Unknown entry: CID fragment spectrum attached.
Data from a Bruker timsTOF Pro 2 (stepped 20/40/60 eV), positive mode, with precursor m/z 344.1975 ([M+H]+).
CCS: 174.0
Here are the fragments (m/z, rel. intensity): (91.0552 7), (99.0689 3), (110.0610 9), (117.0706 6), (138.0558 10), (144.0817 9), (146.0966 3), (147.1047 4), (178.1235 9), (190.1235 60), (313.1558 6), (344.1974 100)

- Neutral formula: C19H25N3O3
- Give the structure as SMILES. Cc1noc(C)c1CC(=O)NCC1OCCN(C)C1c1ccccc1
